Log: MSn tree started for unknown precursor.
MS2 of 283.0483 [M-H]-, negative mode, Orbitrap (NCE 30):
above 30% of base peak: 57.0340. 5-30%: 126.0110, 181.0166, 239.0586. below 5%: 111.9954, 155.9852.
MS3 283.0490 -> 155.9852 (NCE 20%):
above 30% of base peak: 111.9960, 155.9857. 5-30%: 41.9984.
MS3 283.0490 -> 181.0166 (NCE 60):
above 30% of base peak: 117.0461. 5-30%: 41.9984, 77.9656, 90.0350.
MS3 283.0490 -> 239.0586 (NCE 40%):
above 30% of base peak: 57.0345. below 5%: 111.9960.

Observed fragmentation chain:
C12H12ClN2O4- -(C4H6O3)-> C8H6ClN2O-
C12H12ClN2O4- -(CO2)-> C11H12ClN2O2-
1. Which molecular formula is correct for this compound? C12H13ClN2O4
2. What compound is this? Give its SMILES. O=C(O)CC1COCCN1C(=O)c1ccc(Cl)cn1
